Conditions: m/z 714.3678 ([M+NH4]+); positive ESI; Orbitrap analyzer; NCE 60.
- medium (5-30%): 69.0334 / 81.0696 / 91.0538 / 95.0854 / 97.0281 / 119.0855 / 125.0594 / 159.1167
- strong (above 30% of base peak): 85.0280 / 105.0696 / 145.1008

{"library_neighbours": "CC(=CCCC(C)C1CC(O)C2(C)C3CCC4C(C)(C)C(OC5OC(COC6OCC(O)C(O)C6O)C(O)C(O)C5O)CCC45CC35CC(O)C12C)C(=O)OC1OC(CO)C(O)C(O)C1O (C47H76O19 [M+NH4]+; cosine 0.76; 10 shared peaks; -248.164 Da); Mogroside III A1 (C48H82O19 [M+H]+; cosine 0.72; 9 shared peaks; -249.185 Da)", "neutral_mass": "696.3357", "formula": "C35H52O14", "fragments": "159.1167 C12H15+, 145.1008 C11H13+, 125.0594 C7H9O2+, 105.0696 C8H9+, 97.0281 C5H5O2+, 91.0538 C7H7+, 85.0280 C4H5O2+, 81.0696 C6H9+", "np_class": "Terpenoids; Steroids", "smiles": "C1C=C2CC(OC3OC(CO)C(O)C(O)C3OC3OC(CO)C(O)C(O)C3O)CCC2(C)C2CCC3(C)C(C4=CC(=O)OC4)CCC3(O)C12", "name": "Xysmalorin", "reported_from": "Xysmalobium undulatum"}
